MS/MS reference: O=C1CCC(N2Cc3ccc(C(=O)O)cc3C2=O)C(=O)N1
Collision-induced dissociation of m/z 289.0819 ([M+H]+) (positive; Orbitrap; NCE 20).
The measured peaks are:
84.044	25
178.050	100
216.065	10
244.060	6
